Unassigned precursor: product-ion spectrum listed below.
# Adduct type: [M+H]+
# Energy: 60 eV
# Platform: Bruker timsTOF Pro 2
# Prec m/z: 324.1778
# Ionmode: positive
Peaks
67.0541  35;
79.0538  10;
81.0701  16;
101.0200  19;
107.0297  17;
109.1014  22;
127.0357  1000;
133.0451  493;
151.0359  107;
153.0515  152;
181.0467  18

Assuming [M+H]+, what neutral mass results? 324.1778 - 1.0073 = 323.1705 Da.
10 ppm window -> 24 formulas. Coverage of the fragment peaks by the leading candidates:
C11H23F2N7S +0.5 ppm, 58%
C18H23F2NO2 +2.6 ppm, 99%
C11H20F3N7O +7.4 ppm, 58%
C13H21F4N5 -8.6 ppm, 58%
Formula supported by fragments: C18H23F2NO2, +2.6 ppm, RDBE 7.
My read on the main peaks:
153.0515 C9H7F2+, loss of C9H17NO2
151.0359 C9H5F2+, loss of C9H19NO2
133.0451 C9H6F+, loss of C9H18FNO2
127.0357 C7H5F2+, loss of C11H19NO2
67.0541 C5H7+, loss of C13H17F2NO2
Observed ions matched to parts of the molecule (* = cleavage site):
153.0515 *C1CC1c1c(F)cccc1F
151.0359 *C1CC1c1c(F)cccc1F
127.0357 *C(*)c1c(F)cccc1F
67.0541 *CCCCC*
Record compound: 2-(2,6-difluorophenyl)-N-{[1-(hydroxymethyl)cyclohexyl]methyl}cyclopropane-1-carboxamide [C18H23F2NO2] O=C(NCC1(CO)CCCCC1)C1CC1c1c(F)cccc1F
